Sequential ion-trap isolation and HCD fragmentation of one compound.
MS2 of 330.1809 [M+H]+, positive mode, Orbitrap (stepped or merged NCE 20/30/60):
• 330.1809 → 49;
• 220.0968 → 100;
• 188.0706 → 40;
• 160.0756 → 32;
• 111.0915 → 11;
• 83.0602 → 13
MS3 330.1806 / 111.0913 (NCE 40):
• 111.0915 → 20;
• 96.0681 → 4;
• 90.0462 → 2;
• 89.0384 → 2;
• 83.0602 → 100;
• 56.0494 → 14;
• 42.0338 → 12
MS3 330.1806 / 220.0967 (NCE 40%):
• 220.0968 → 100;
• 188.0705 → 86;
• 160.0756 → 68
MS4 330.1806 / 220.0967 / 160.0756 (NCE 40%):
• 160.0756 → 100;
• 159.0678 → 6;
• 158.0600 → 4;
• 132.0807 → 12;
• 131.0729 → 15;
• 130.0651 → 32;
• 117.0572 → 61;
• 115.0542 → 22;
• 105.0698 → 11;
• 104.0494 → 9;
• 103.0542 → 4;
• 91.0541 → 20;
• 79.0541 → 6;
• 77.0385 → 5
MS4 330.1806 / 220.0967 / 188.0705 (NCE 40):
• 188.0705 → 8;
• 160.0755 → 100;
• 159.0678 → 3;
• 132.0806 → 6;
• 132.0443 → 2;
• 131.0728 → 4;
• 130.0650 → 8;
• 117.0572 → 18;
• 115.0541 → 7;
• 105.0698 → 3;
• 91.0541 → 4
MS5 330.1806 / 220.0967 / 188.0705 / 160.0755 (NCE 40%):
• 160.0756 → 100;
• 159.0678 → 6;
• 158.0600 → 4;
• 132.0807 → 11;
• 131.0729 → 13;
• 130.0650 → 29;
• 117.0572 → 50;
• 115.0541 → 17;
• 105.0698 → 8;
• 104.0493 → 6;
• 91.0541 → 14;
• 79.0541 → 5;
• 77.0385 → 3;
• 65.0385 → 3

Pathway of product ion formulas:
C18H24N3O3+, minus C12H13NO3 gives C6H11N2+
C18H24N3O3+, minus C6H10N2 gives C12H14NO3+, minus C2H4O2 gives C10H10NO+
C18H24N3O3+, minus C6H10N2 gives C12H14NO3+, minus CH4O gives C11H10NO2+, minus CO gives C10H10NO+
What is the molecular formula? C18H23N3O3. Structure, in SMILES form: O(C)C(=O)C1=C(C)NC2=C(C(=O)CCC2)C1c1cn(CC)nc1C.
